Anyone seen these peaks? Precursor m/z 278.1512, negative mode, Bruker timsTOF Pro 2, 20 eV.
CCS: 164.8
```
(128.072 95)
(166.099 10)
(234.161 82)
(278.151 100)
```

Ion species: [M-H]-. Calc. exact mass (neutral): 279.1583. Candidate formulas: C14H21N3O3 (+0.7 ppm), C9H22ClN7O (+3.7 ppm), C14H21F4N (-9.1 ppm); 11 CHNOPSFCl formulas within 10 ppm. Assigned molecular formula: C14H21N3O3. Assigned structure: Cc1nn(C)cc1CCC(=O)N1CCCC(C(=O)O)C1. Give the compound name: 1-[3-(1,3-dimethyl-1H-pyrazol-4-yl)propanoyl]piperidine-3-carboxylic acid.
